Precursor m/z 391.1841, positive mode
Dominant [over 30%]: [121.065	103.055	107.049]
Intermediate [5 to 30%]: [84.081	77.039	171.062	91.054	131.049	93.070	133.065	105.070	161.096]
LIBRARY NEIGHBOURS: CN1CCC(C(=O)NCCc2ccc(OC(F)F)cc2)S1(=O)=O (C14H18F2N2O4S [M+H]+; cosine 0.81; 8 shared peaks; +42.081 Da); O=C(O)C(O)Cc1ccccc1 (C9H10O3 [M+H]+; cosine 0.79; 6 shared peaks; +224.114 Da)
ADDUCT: [M+H]+
FORMULA: C21H24F2N2O3
DIAGNOSTIC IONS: 91.054 = benzyl/tropylium, 84.081 = tetrahydropyridinium (piperidine type), 77.039 = phenyl
RDBE: 10
SMILES: CC(NC(=O)N1CCC(c2ccc(O)cc2)CC1)c1cccc(OC(F)F)c1
NAME: N-{1-[3-(difluoromethoxy)phenyl]ethyl}-4-(4-hydroxyphenyl)piperidine-1-carboxamide
INSTRUMENT: Bruker timsTOF Pro 2
COLLISION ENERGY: 60 eV
CCS: 198.3
